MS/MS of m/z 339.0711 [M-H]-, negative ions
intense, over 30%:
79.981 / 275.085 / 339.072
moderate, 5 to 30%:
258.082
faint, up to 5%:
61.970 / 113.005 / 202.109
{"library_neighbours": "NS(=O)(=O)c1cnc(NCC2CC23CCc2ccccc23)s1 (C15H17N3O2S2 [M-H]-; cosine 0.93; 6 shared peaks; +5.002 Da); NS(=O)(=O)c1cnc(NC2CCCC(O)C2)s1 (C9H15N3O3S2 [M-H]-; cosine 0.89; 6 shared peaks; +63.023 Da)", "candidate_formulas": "C12H16N6O2S2 (+2.2 ppm), C13H15F3O7 (+4.1 ppm), C16H18ClFN2OS (-8.4 ppm); 103 CHNOPSFCl formulas within 10 ppm", "formula": "C12H16N6O2S2", "smiles": "c1cnc(N2CCC(Nc3ncc(S(N)(=O)=O)s3)CC2)nc1", "instrument": "Bruker timsTOF Pro 2", "collision_energy": "20 eV", "ccs": "182.8"}
